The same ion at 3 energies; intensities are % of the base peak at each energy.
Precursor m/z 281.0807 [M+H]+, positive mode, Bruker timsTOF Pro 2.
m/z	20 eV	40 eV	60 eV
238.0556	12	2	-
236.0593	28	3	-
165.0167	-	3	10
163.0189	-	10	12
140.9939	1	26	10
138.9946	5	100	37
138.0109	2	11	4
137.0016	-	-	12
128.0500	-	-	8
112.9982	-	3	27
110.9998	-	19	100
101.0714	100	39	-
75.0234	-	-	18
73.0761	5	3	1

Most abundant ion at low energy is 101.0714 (C4H9N2O+); at high energy it is 110.9998 (C6H4Cl+).
Major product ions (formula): 236.0593 C11H11ClN3O+, 110.9998 C6H4Cl+, 101.0714 C4H9N2O+, 75.0234 C6H3+. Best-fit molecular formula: C12H13ClN4O2. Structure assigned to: 2-({[5-(4-chlorophenyl)-1,2,4-oxadiazol-3-yl]methyl}(methyl)amino)acetamide. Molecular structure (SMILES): CN(CC(N)=O)Cc1noc(-c2ccc(Cl)cc2)n1.
